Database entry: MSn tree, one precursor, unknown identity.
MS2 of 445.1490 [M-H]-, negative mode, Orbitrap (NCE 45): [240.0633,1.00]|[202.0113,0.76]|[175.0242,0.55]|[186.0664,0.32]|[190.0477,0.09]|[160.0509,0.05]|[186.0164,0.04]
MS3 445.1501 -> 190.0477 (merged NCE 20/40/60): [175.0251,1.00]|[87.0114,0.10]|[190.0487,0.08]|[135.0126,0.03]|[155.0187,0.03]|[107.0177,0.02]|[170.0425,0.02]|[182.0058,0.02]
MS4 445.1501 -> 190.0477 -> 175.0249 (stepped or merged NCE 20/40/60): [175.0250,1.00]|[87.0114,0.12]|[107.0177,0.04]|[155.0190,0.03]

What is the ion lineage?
C22H20F3N4O3- -(C11H14FN3O3)-> C11H6F2N- -(CH3)-> C10H3F2N-
Which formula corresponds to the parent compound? C22H21F3N4O3. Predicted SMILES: COc1ccc(C(F)(F)F)cc1NC(=O)C1CCCN(c2ccc(-c3ccco3)nn2)C1.
